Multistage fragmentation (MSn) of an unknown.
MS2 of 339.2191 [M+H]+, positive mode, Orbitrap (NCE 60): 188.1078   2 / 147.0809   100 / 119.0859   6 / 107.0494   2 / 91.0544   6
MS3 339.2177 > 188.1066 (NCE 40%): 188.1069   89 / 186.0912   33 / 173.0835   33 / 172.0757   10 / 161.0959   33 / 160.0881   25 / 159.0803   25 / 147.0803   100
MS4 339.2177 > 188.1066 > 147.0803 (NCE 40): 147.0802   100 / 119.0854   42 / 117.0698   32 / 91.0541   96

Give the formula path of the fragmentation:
C20H27N4O+ -(C8H13N3)-> C12H14NO+ -(C2H3N)-> C10H11O+
1. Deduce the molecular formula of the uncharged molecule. C20H26N4O
2. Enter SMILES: CN(c1ccncn1)C1CCN(CCc2ccc3c(c2)CCO3)CC1
